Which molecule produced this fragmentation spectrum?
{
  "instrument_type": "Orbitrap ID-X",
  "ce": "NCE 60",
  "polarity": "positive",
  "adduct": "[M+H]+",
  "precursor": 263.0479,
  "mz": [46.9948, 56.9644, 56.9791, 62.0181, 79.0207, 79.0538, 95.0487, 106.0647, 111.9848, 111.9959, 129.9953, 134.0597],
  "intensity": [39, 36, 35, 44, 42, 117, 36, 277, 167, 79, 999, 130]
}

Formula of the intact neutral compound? C12H10N2O3S. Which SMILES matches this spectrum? Cc1cc(NC(=O)c2cscn2)ccc1C(=O)O.
